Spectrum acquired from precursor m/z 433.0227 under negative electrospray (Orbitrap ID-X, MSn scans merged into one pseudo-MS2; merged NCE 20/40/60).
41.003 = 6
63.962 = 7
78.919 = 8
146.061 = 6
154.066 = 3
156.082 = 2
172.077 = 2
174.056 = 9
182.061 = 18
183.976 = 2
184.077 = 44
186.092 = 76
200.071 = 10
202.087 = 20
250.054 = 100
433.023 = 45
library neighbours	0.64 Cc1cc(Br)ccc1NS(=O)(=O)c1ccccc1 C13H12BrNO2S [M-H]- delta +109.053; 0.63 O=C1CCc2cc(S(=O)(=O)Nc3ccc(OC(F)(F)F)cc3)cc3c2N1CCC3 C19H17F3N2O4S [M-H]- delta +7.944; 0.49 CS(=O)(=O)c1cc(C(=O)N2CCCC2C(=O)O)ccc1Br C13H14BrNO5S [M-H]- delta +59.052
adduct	[M-H]-
formula	C19H19BrN2O3S
fragments	250.054 C12H12NO3S-, 186.092 C12H12NO-, 184.077 C12H10NO-, 78.919 Br-, 63.962 O2S-
diagnostic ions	78.919 = bromide
groups	lactam; aniline nitrogen; sulfonamide; benzene ring; aryl bromide
smiles	Cc1cc(Br)ccc1NS(=O)(=O)c1cc2c3c(c1)CCC(=O)N3CCC2
